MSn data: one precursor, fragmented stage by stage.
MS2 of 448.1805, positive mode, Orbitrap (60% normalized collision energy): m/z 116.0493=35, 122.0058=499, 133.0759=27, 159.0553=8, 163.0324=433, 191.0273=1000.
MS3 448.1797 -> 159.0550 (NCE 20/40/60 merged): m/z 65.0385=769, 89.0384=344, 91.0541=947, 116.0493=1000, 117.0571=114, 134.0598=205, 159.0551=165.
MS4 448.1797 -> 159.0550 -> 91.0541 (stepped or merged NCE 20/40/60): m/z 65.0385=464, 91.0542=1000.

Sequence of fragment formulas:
C24H26N5O2S+ -(C15H19N3OS)-> C9H7N2O+ -(C2N2O)-> C7H7+
What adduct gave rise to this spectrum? [M+H]+. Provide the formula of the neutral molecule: C24H25N5O2S. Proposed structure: C1(Cc2nc(-c3ccccc3C)no2)CCCN(C(=O)c2cc(-c3cccs3)nn2C)C1.
